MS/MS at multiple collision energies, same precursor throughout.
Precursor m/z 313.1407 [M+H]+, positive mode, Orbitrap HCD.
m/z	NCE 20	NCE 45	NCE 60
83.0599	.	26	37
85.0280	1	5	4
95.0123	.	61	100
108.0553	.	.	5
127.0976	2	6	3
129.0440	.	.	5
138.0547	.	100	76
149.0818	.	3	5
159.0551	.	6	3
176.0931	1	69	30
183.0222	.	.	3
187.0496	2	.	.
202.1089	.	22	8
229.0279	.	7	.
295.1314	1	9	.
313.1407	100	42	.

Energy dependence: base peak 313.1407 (C15H17N6O2+) at low CE -> 95.0123 (C5H3O2+) at high CE.
FRAGMENTS	202.1089 C10H12N5+, 176.0931 C8H10N5+, 138.0547 C7H8NO2+, 95.0123 C5H3O2+, 83.0599 C4H7N2+
FORMULA	C15H16N6O2
SMILES	Cc1nccn1-c1cc(NCCNC(=O)c2ccco2)ncn1
